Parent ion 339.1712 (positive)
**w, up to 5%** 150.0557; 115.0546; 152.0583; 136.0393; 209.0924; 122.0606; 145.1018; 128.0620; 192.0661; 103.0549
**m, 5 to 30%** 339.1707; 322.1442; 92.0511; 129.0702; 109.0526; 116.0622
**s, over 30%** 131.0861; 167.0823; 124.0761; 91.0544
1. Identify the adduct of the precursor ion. [M+H]+
2. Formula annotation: C20H22N2O3
3. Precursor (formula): C20H23N2O3+
4. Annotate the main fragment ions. 167.0823 C8H11N2O2+, 131.0861 C10H11+, 124.0761 C7H10NO+
5. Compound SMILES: COc1ccc(C(N)=O)cc1NC(=O)CC1CCCc2ccccc21
6. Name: 4-methoxy-3-[2-(1,2,3,4-tetrahydronaphthalen-1-yl)acetamido]benzamide
7. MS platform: Bruker timsTOF Pro 2
8. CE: 20/40/60 eV combined
9. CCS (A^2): 179.4
